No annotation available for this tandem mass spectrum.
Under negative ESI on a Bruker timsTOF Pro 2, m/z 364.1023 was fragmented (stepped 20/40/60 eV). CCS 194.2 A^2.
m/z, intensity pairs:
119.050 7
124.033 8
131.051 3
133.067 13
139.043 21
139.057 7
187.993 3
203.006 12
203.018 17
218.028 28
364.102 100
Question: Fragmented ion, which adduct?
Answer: [M-H]-
Question: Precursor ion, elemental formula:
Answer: C18H19FNO4S-
Question: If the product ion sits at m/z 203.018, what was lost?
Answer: C10H11NO
Question: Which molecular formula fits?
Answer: C18H20FNO4S
Question: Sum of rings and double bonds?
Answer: 9
Question: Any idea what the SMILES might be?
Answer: COc1ccc(S(=O)(=O)NCC2CCOc3ccccc32)c(C)c1F
